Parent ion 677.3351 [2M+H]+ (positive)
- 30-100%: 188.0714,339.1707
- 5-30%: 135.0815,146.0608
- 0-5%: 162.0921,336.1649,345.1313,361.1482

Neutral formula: C20H22N2O3. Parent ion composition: C40H45N4O6+. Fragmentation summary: 339.1707 C20H23N2O3+; 188.0714 C11H10NO2+; 135.0815 C9H11O+. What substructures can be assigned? amide, methoxy, benzene ring. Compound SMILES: COc1ccc(CCNC(=O)c2ccc3c(c2)CCN3C(C)=O)cc1. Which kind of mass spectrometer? Bruker timsTOF Pro 2. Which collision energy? stepped 20/40/60 eV. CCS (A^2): 252.8.
